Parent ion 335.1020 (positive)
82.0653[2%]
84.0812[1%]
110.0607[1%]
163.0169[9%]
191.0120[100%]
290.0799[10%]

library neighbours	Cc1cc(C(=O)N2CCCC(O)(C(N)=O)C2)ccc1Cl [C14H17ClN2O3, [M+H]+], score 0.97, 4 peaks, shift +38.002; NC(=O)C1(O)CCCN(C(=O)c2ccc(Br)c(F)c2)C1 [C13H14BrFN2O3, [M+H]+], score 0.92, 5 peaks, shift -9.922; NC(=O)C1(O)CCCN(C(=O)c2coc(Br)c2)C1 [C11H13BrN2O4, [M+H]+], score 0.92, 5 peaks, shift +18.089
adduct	[M+H]+
neutral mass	334.0941
formula	C14H14F4N2O3
neutral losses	CH3NO (formamide (or NH3 + CO)) to 290.0799
groups	amide; alcohol; benzene ring; piperidine; trifluoromethyl; aryl fluoride
smiles	NC(=O)C1(O)CCCN(C(=O)c2cc(F)cc(C(F)(F)F)c2)C1
instrument	Bruker timsTOF Pro 2
collision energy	40 eV
ccs	170.1
